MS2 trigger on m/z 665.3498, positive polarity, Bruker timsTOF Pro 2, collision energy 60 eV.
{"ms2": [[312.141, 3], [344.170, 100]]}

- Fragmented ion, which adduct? [2M+Na]+
- Elemental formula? C15H23N5O3
